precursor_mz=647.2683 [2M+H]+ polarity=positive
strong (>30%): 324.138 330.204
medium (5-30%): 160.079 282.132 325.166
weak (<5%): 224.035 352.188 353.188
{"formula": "C15H21N3O3S", "smiles": "CC(=O)N1CCc2ccc(S(=O)(=O)N3CCC(CN)C3)cc21", "instrument": "Bruker timsTOF Pro 2", "collision_energy": "40 eV", "ccs": "245.2"}
